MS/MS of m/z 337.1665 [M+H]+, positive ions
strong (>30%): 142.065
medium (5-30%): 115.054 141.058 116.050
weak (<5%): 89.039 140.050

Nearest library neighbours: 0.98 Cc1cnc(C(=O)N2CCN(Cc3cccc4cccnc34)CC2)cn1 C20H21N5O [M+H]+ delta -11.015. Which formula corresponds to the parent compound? C19H20N4O2. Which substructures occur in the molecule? amide, benzene ring, pyridine, pyrazole. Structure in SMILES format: O=C(CC1CCCO1)Nc1ccn(Cc2cccc3cccnc23)n1. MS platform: Bruker timsTOF Pro 2. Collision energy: 60 eV. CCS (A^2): 180.1.
